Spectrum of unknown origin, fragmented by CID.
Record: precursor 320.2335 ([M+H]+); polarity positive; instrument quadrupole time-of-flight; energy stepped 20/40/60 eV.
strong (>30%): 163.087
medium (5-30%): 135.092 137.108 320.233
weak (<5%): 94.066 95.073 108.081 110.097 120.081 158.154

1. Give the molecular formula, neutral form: C18H29N3O2
2. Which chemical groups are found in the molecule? alcohol, urea, pyridine
3. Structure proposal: Cc1cc(C)c(NC(=O)NC(C)(CO)C2CCCCC2)c(C)n1
4. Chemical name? 1-(2-cyclohexyl-1-hydroxypropan-2-yl)-3-(2,4,6-trimethylpyridin-3-yl)urea
